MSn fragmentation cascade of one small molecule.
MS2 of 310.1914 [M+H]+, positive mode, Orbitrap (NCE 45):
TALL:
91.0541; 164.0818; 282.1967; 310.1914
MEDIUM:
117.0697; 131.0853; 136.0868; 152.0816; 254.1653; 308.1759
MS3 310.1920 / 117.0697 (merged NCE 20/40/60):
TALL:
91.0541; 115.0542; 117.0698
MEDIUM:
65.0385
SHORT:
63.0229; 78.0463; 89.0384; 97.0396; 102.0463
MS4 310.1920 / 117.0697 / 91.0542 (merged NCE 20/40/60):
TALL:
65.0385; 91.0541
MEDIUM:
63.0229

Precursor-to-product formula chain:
C19H24N3O+, minus C10H15N3O gives C9H9+, minus C2H2 gives C7H7+
FORMULA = C19H23N3O
SMILES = O=c1c(N2CCC(Cc3ccccc3)CC2)nccn1C1CC1
